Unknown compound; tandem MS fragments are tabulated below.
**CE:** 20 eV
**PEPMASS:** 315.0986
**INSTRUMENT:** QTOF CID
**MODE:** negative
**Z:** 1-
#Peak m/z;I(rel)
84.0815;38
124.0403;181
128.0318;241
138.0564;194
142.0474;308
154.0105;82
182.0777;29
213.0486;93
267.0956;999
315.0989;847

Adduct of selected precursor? [M-H]-. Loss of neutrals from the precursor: CH4S (methanethiol) to 267.0956. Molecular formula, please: C14H18F2N2O2S. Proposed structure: C(SC)C(CC)N(C)C(=O)C(=O)Nc1cc(F)cc(F)c1.
